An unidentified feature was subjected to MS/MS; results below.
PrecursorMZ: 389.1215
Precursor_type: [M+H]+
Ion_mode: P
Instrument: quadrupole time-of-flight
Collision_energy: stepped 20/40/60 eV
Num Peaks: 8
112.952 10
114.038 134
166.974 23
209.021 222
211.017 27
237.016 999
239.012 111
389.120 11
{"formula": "C17H20N6OS2", "smiles": "O=C(c1cc2sc(N3CCCC3)nc2s1)N1CCC(n2cncn2)CC1"}
